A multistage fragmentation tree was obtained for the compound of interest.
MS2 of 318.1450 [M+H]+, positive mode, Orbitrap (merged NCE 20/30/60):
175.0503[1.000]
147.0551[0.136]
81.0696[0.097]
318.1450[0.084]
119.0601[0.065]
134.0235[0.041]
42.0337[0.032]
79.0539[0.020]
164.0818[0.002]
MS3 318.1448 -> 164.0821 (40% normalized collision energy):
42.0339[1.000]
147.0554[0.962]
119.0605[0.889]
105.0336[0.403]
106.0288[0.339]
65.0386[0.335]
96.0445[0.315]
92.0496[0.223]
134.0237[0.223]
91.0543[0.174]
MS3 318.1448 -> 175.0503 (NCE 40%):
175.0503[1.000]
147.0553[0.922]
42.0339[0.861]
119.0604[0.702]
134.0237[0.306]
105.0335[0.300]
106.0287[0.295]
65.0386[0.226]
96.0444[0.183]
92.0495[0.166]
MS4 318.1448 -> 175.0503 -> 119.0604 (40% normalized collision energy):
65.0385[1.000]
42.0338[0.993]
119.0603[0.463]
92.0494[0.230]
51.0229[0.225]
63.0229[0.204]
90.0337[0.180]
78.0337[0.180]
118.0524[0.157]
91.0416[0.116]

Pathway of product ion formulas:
C16H20N3O4+ -(C8H10O3)-> C8H10N3O+
C16H20N3O4+ -(C7H13NO2)-> C9H7N2O2+ -(C2O2)-> C7H7N2+
Empirical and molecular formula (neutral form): C16H19N3O4
In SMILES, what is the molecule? Cn1cc(C(=O)NC2CCC(C(=O)O)CC2)c(-c2ccco2)n1
Library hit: 4-[3-(furan-2-yl)-1-methyl-1H-pyrazole-4-amido]cyclohexane-1-carboxylic acid
